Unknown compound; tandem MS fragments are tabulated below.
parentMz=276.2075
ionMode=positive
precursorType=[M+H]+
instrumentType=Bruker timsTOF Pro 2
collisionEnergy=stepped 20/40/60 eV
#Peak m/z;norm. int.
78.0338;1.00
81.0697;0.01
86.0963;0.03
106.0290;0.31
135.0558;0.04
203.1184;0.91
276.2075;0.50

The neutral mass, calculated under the [M+H]+ assumption, is 276.2075 - 1.0073 = 275.2002 Da.
Candidates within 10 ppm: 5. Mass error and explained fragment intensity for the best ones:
C16H25N3O +1.7 ppm, 100%
C13H26FN3O2 -2.5 ppm, 2%
C14H30NO2P -4.3 ppm, 2%
C9H22FN9 +7.3 ppm, 2%
Looks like C16H25N3O is the answer: fragments fit, +1.7 ppm, RDBE 6.
So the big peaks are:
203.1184 C12H15N2O+, loss of diethylamine (C4H11N)
135.0558 C7H7N2O+, loss of C9H19N
106.0290 C6H4NO+, loss of C10H22N2
86.0963 C5H12N+, loss of C11H14N2O
78.0338 C5H4N+, loss of C11H22N2O
Verdict: C1CC(CN(CC)CC)CCN1C(=O)c1ccccn1 (formula C16H25N3O).
Isomers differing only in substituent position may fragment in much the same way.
